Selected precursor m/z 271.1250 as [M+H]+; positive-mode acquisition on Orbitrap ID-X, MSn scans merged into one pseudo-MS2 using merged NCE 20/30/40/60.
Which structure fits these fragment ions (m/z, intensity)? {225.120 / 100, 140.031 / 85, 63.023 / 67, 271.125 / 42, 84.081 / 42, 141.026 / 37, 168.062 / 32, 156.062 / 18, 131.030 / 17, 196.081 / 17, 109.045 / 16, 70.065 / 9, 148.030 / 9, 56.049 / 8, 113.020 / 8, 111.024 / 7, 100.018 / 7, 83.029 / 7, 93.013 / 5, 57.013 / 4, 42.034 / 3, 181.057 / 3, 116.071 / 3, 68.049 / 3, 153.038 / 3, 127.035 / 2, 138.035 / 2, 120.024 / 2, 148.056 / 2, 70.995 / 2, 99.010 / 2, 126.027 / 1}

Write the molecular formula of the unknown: C13H16F2N2O2
Structure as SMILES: CC(C(=O)O)N1CCN(c2cc(F)ccc2F)CC1
